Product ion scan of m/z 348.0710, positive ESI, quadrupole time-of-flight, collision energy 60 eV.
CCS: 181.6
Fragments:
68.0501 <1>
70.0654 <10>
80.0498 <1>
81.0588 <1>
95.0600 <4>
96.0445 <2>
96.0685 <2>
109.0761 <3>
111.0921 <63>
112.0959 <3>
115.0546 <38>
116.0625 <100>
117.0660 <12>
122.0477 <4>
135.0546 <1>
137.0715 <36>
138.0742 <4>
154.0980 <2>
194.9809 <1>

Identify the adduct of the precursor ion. [M+H]+
What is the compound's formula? C16H18BrN3O
Molecular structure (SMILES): C1CC(NC(=O)c2c(C)nn(C)c2C)c2cccc(Br)c21
